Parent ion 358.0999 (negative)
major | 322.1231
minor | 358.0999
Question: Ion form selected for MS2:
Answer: [M+Cl]-
Question: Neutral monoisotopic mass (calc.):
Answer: 323.1304
Question: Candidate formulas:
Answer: C15H21N3O3S (+0.4 ppm), C23H17NO (-1.6 ppm), C9H22N7O2PS (+3.6 ppm); 19 CHNOPSFCl formulas within 5 ppm
Question: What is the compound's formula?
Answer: C15H21N3O3S
Question: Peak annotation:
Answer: 322.1231 C15H20N3O3S-
Question: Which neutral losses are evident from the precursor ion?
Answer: ClH (hydrogen chloride) to 322.1231
Question: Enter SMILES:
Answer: Cc1c(NC(=O)C2CC23CCS(=O)(=O)CC3)n[nH]c1C1CC1
Question: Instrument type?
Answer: Orbitrap ID-X
Question: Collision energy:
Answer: 15% (normalized)
